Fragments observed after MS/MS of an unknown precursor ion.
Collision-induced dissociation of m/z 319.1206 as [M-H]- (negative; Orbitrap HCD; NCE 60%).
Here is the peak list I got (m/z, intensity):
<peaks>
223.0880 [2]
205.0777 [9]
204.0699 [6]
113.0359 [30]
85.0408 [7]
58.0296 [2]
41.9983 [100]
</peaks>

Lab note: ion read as [M-H]-, so M = 319.1206 + 1.0073 = 320.1279 Da.
27 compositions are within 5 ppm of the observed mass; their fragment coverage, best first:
C11H21F4N2O2P +0.6 ppm, 100%
C18H16N4O2 +1.7 ppm, 100%
C10H17F5N4O2 +2.2 ppm, 100%
C10H20N6O4S +3.8 ppm, 100%
C9H18FN8O2P +1.4 ppm, 96%
Result: C18H16N4O2 (+1.7 ppm, RDBE 13). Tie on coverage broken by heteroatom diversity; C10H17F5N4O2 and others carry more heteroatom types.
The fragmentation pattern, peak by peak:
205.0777 C14H9N2-, loss of C4H6N2O2
204.0699 C14H8N2-, loss of C4H7N2O2
113.0359 C4H5N2O2-, loss of C14H10N2
85.0408 C3H5N2O-, loss of C15H10N2O
41.9983 CNO-, loss of C17H15N3O; cyanate
Fragmentation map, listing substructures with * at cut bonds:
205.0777 *c1cc(-c2ccccn2)nc2ccccc12
204.0699 *c1cc(-c2ccccn2)nc2ccccc12
113.0359 *C(=O)NCC(=O)NC
85.0408 *NCC(=O)NC
The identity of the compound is CNC(=O)CNC(=O)c1cc(-c2ccccn2)nc2ccccc12, formula C18H16N4O2.
